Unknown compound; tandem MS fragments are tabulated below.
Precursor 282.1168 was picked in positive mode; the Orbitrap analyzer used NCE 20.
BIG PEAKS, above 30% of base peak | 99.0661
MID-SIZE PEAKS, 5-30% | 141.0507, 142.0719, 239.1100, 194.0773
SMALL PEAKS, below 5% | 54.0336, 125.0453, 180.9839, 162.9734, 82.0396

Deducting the [M+H]+ adduct from the precursor gives 282.1168 - 1.0073 = 281.1095 Da.
formula_candidates=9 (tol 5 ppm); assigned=C12H13F2N5O; error=+2.5 ppm; rdbe=8
Fragment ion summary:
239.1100 C11H13F2N4+, loss of isocyanic acid (CHNO)
142.0719 C4H8N5O+, loss of C8H6F2
141.0507 C8H7F2+, loss of C4H7N5O
99.0661 C3H7N4+, loss of C9H7F2NO
Pieces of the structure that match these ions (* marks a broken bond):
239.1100 *NCc1cn(C(C)c2ccc(F)c(F)c2)nn1
142.0719 *n1cc(CNC(N)=O)nn1
141.0507 *C(C)c1ccc(F)c(F)c1
99.0661 *NCc1cn(*)nn1
Record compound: ({1-[1-(3,4-difluorophenyl)ethyl]-1H-1,2,3-triazol-4-yl}methyl)urea [C12H13F2N5O] CC(c1ccc(F)c(F)c1)n1cc(CNC(N)=O)nn1
Be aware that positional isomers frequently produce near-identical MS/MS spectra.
